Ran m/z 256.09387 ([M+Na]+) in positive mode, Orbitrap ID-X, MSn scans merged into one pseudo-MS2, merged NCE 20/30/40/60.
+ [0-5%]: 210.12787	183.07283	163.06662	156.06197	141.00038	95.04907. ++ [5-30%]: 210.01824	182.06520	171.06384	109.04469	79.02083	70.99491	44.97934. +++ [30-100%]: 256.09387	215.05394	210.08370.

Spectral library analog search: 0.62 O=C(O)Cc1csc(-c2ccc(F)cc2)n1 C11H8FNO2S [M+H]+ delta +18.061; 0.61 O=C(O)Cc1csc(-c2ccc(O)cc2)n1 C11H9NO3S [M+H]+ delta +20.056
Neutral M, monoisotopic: 233.1052
Neutral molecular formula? C13H15NO3
State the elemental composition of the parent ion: C13H15NNaO3+
What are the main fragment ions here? 215.05394 C10H10NNaO3+; 171.06384 C9H10NNaO+
Which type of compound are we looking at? Organic acids and derivatives / Carboxylic acids and derivatives
Tentative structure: CC(C)C(C(=O)O)N1Cc2ccccc2C1=O
Compound: (2R)-3-methyl-2-(1-oxo-2,3-dihydro-1H-isoindol-2-yl)butanoic acid
